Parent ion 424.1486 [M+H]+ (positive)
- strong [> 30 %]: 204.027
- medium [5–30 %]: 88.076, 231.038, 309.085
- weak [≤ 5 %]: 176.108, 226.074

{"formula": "C20H20F3N3O4", "fragments": "309.085 C15H12F3N2O2+, 204.027 C8H5F3NO2+, 88.076 C4H10NO+", "groups": "amide, benzene ring, pyridine, morpholine, trifluoromethyl", "smiles": "O=C(NC(C(=O)N1CCOCC1)c1ccccc1)c1ccc(OCC(F)(F)F)nc1", "instrument": "Bruker timsTOF Pro 2", "collision_energy": "40 eV", "ccs": "200.8"}
